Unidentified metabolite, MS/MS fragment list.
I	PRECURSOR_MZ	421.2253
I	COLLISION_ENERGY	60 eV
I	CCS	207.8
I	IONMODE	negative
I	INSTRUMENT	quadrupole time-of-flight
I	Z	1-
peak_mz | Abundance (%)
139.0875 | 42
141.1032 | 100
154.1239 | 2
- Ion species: [M+HCOO]-
- What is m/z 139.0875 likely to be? C7H11N2O-
- What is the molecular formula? C20H29FN4O2
- Identify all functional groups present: amide; tertiary amine; urea; benzene ring; piperidine; aryl fluoride
- Candidate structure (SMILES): N1(Cc2ccc(F)cc2)CCC(NC(=O)N2CCCC(NC(C)=O)C2)CC1
